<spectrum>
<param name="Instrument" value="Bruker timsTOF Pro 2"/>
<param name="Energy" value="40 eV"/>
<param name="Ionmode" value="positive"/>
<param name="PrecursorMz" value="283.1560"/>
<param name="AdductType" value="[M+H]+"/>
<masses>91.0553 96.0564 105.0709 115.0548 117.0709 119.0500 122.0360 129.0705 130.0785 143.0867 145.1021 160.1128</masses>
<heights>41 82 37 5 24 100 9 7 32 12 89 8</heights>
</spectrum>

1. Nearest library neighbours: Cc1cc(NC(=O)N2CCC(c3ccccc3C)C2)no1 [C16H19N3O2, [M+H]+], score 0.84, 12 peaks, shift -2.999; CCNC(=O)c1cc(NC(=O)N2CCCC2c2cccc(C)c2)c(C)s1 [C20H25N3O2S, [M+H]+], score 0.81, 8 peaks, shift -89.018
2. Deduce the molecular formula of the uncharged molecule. C16H18N4O
3. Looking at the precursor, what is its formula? C16H19N4O+
4. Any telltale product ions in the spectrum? 91.0553 = benzyl/tropylium
5. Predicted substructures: urea; benzene ring; pyrrolidine; pyrimidine
6. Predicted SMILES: Cc1ccccc1C1CCCN1C(=O)Nc1ccncn1
7. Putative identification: 2-(2-methylphenyl)-N-(pyrimidin-4-yl)pyrrolidine-1-carboxamide
